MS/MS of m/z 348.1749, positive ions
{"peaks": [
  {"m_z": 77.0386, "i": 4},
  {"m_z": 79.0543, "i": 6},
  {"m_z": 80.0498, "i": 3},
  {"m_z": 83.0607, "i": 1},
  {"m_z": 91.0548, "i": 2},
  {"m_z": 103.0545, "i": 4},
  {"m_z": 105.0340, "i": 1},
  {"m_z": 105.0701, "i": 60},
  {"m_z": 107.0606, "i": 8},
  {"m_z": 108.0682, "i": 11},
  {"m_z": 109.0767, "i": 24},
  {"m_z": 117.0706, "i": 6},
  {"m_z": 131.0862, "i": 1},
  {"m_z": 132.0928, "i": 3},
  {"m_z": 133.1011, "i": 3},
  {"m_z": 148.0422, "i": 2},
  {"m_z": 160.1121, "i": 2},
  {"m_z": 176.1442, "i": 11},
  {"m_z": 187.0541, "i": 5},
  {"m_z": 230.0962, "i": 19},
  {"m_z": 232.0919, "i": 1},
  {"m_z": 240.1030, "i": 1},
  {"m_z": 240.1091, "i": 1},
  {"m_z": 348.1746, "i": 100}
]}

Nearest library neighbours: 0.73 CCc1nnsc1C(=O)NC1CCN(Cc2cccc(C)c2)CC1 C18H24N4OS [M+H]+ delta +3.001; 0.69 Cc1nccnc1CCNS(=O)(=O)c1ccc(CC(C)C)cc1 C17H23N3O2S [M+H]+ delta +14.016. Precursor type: [M+H]+. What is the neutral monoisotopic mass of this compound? 347.1667. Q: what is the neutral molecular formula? C18H25N3O2S. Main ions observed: 176.1442 C12H18N+, 109.0767 C6H9N2+, 108.0682 C6H8N2+, 107.0606 C6H7N2+, 105.0701 C8H9+. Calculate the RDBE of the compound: 8. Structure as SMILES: Cc1ccc(CCCN2CCS(=O)(=O)CC2c2cnn(C)c2)cc1. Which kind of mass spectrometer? Bruker timsTOF Pro 2. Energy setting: stepped 20/40/60 eV. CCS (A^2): 187.5.
